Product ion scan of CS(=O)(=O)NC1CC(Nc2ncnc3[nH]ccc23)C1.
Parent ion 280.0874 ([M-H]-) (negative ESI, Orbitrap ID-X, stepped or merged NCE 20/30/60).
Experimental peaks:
strong (>30%): 91.0297 133.0514
medium (5-30%): 78.9729 93.9964 106.0406 146.0276 159.0670 185.0826 280.0870
